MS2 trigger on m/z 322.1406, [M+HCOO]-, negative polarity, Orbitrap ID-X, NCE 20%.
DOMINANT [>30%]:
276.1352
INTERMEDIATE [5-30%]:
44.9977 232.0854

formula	C14H19N3O3
neutral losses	CH2O2 (formic acid from the adduct) to 276.1352
smiles	NCCOc1ccc(NC(=O)C2CCC(=O)NC2)cc1
